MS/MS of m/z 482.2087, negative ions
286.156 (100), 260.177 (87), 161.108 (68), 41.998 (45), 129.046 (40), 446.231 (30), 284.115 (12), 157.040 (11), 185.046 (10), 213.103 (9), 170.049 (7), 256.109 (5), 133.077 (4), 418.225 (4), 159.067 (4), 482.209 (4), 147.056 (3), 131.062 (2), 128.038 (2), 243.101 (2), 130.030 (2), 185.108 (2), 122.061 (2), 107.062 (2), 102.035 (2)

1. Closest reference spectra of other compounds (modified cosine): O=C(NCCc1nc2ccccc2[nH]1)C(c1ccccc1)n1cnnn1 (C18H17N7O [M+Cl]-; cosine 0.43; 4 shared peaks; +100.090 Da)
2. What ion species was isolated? [M+Cl]-
3. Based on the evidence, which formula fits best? C24H29N7O2
4. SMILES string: CCCC(NC(=O)Cc1ccc(-n2cnnn2)cc1)C(=O)Nc1cccc(N2CCCC2)c1
5. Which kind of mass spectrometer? Orbitrap ID-X, MSn scans merged into one pseudo-MS2
6. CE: NCE 20/30/40/60 merged
